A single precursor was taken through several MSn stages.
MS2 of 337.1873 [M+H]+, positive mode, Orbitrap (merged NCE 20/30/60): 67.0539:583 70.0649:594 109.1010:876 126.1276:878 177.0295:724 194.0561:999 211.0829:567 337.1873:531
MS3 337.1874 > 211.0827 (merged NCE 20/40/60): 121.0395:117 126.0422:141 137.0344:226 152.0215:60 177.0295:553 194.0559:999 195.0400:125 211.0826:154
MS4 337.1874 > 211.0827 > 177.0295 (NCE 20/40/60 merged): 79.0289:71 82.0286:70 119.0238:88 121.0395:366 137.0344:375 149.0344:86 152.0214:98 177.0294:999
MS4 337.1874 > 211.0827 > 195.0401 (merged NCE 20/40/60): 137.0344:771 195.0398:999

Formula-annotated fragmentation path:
C16H25N4O4+ -(C8H14O)-> C8H11N4O3+ -(H6N2)-> C8H5N2O3+
1. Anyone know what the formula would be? C16H24N4O4
2. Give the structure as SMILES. COc1ncc(NC(=O)NC2CC(C)(C)OC2(C)C)cc1C(N)=O
